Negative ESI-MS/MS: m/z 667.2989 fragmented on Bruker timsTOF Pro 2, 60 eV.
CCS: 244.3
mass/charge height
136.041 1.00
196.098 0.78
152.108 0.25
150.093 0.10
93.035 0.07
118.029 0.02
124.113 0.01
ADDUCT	[2M-H]-
FRAGMENTS	196.098 C10H14NO3-, 152.108 C9H14NO-, 150.093 C9H12NO-, 136.041 C7H6NO2-, 93.035 C6H5O-
FORMULA	C17H22N2O5
RDBE	8
GROUPS	carboxylic acid, amide, benzene ring, piperidine
SMILES	NC(=O)c1ccc(OCCC(=O)N2CCCC(C)C2C(=O)O)cc1
NAME	1-[3-(4-carbamoylphenoxy)propanoyl]-3-methylpiperidine-2-carboxylic acid
